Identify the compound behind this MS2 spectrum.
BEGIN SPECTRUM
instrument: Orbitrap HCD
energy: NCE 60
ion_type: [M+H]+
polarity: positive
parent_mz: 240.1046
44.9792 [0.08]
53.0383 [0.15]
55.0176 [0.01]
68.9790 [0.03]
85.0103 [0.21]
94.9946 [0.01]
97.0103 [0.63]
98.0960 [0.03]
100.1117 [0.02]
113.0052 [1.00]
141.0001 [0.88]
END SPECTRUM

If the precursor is [M+H]+, then M = 240.1046 - 1.0073 = 239.0973 Da.
The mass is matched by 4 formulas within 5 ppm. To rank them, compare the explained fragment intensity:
C12H17NO2S -2.8 ppm, 100%
C7H18ClN5S +0.7 ppm, 49%
C9H15F2NO4 +1.7 ppm, 7%
The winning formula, C12H17NO2S, shows a -2.8 ppm deviation and RDBE 5.
Fragment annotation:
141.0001 C6H5O2S+, loss of C6H13N
113.0052 C5H5OS+, loss of C7H13NO
97.0103 C5H5S+, loss of C7H13NO2
85.0103 C4H5S+, loss of C8H13NO2
53.0383 C4H5+, loss of C8H13NO2S
Structure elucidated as CC1CCCN(Cc2ccc(C(=O)O)s2)C1; its formula is C12H17NO2S.
